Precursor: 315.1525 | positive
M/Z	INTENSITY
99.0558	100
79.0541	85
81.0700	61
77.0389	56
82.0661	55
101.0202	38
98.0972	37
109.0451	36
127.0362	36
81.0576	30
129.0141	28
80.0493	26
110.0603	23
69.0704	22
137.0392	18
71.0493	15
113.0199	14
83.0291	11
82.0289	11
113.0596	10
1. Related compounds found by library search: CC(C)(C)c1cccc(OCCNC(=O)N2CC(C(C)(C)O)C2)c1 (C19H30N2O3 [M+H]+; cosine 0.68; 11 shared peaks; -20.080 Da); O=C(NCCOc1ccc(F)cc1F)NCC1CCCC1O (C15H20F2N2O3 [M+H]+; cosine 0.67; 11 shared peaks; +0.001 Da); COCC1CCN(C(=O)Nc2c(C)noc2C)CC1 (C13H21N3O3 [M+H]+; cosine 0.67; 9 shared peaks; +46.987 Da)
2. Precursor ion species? [M+H]+
3. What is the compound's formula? C15H20F2N2O3
4. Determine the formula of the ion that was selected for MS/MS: C15H21F2N2O3+
5. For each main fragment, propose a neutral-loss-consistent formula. 109.0451 C7H6F+, 101.0202 C5H3F2+, 99.0558 C4H7N2O+, 98.0972 C6H12N+, 82.0661 C5H8N+, 81.0700 C6H9+, 79.0541 C6H7+, 77.0389 C6H5+
6. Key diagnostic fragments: 109.0451 = fluorobenzyl, 77.0389 = phenyl
7. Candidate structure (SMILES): CC(C)(O)C1CN(C(=O)NCCOc2ccc(F)cc2F)C1
8. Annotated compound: N-[2-(2,4-difluorophenoxy)ethyl]-3-(2-hydroxypropan-2-yl)azetidine-1-carboxamide
9. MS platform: Bruker timsTOF Pro 2
10. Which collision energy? 60 eV
11. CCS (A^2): 174.2
